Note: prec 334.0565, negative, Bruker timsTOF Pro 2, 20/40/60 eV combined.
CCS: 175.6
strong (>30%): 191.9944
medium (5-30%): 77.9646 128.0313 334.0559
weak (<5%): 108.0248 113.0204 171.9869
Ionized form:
[M-H]-
Candidate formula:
C13H15F2NO5S
Functional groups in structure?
carboxylic acid, sulfonamide, benzene ring, aryl fluoride
Compound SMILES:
O=C(O)CC1(NS(=O)(=O)c2cc(F)ccc2F)CCOCC1
